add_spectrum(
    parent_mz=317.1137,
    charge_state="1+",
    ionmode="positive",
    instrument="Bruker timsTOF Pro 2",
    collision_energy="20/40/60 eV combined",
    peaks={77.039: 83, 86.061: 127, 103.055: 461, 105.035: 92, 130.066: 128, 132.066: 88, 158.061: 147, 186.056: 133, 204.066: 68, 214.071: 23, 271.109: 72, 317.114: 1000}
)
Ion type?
[M+H]+
Exact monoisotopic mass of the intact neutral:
316.1059
Which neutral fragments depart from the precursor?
CH2O2 (formic acid (or H2O + CO)) to 271.109
Diagnostic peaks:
77.039 = phenyl
Best-fit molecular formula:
C16H16N2O5
SMILES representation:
O=C(O)C1CN(C(=O)Cc2coc(-c3ccccc3)n2)CCO1
What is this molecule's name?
4-[2-(2-phenyl-1,3-oxazol-4-yl)acetyl]morpholine-2-carboxylic acid
